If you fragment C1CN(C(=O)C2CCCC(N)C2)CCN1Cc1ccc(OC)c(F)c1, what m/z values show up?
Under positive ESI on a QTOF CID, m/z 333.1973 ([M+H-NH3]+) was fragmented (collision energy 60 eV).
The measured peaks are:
<productMz>77.039 91.054 96.037 105.034 109.045 124.032 139.056</productMz>
<I>11 2 8 12 9 3 100</I>
<ion>"C6H5+" "C7H7+" "C6H5F+" "C7H5O+" "C7H6F+" "C7H5FO+" "C8H8FO+"</ion>
